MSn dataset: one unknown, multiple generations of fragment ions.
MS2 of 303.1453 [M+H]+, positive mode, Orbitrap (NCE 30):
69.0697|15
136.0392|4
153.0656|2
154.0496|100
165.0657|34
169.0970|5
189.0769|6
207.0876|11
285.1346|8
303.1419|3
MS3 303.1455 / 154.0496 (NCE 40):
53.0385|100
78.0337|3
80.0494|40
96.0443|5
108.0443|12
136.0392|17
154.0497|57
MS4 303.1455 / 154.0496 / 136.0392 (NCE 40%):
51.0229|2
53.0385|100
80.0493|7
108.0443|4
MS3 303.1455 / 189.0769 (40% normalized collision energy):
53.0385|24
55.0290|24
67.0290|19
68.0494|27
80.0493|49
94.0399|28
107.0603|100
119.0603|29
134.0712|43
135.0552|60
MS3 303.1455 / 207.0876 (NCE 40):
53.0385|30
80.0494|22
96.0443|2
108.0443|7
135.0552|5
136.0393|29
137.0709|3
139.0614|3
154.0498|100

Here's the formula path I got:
C15H19N4O3+, minus C6H10O2 gives C9H9N4O+
C15H19N4O3+, minus C6H8O gives C9H11N4O2+
1. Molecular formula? C15H18N4O3
2. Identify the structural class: Carboxylic acid derivatives
3. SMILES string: C1CCC(c2nc(CNC(=O)c3coc(C4CC4)n3)no2)C1
